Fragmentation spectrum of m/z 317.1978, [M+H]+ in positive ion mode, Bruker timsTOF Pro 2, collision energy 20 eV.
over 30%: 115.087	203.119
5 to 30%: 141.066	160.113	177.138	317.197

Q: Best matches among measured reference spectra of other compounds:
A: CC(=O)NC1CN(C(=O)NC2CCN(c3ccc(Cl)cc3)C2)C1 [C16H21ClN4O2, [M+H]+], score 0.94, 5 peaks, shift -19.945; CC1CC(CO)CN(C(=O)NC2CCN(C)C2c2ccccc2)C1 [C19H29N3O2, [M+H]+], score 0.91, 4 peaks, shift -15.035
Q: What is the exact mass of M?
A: 316.1899
Q: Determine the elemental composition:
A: C17H24N4O2
Q: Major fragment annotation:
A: 203.119 C12H15N2O+; 141.066 C6H9N2O2+; 115.087 C5H11N2O+
Q: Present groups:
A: amide; aniline nitrogen; urea; benzene ring
Q: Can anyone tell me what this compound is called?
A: 3-acetamido-N-[(1-methyl-1,2,3,4-tetrahydroquinolin-4-yl)methyl]azetidine-1-carboxamide
Q: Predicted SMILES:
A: CC(=O)NC1CN(C(=O)NCC2CCN(C)c3ccccc32)C1
